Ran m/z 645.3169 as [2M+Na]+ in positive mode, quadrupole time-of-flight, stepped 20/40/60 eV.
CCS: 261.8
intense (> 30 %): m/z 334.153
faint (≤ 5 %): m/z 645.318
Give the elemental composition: C18H21N3O2.
